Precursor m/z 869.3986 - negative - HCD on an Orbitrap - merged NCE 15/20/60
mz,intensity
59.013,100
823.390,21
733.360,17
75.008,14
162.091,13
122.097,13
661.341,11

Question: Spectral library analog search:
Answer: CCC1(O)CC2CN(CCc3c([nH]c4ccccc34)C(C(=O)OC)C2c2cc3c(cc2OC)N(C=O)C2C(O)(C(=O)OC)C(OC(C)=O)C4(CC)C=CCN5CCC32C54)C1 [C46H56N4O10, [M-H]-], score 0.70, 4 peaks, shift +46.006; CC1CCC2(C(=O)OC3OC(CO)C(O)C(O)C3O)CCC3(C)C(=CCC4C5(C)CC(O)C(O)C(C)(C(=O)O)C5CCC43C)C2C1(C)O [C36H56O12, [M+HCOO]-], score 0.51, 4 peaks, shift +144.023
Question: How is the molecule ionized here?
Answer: [M+HCOO]-
Question: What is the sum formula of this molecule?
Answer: C46H56N4O10
Question: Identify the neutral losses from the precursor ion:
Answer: CH2O2 (formic acid from the adduct) to 823.390
Question: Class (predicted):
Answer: Alkaloids and derivatives > Vinca alkaloids
Question: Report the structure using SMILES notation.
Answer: CCC1(O)CC2CN(CCc3c([nH]c4ccccc34)C(C(=O)OC)(c3cc4c(cc3OC)N(C=O)C3C(O)(C(=O)OC)C(OC(C)=O)C5(CC)C=CCN6CCC43C65)C2)C1
Question: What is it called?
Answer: vincristine
Question: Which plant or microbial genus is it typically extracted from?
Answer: Catharanthus
